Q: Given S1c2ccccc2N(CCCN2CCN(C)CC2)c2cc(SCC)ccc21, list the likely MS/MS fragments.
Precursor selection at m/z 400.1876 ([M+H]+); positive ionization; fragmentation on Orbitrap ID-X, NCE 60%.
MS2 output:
{42.034, 6} = C2H4N+, {70.065, 100} = C4H8N+, {98.084, 9} = C5H10N2+, {98.096, 3} = C6H12N+, {113.107, 57} = C6H13N2+, {141.139, 17} = C8H17N2+, {211.045, 4} = C13H9NS+, {239.077, 4} = C15H13NS+, {240.084, 5} = C15H14NS+, {243.017, 2} = C13H9NS2+
